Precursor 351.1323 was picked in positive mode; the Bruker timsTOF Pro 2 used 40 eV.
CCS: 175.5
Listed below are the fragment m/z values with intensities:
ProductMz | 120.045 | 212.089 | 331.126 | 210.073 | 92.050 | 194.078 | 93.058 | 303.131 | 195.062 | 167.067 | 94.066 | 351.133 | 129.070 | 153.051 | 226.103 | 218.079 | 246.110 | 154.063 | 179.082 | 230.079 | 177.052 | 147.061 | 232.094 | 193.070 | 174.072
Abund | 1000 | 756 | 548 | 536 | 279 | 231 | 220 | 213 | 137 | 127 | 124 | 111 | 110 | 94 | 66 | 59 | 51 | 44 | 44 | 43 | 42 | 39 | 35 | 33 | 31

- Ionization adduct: [M+H]+
- List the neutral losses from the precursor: FH (hydrogen fluoride) to 331.126
- Proposed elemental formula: C18H17F3N2O2
- Please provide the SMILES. O=C(Cc1cccnc1)N1CC(O)CC1c1cccc(C(F)(F)F)c1
